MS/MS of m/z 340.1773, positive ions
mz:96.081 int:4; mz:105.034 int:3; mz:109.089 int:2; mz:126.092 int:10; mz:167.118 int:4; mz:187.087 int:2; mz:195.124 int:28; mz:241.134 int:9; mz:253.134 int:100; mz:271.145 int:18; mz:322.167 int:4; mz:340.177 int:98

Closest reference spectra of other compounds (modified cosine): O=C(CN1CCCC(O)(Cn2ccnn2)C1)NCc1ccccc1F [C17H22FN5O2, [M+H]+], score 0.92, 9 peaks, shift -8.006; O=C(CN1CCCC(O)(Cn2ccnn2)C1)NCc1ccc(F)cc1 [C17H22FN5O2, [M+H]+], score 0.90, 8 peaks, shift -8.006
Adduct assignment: [M+H]+
Which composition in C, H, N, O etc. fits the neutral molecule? C18H21N5O2
Which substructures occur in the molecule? alcohol, tertiary amine, benzene ring, piperidine
Output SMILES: c1c(CN2CCCC(O)(Cn3ccnn3)C2)noc1-c1ccccc1
Molecule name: 1-[(5-phenyl-1,2-oxazol-3-yl)methyl]-3-[(1H-1,2,3-triazol-1-yl)methyl]piperidin-3-ol
Which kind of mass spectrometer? Bruker timsTOF Pro 2
CE: 20 eV
Collision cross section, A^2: 183.9
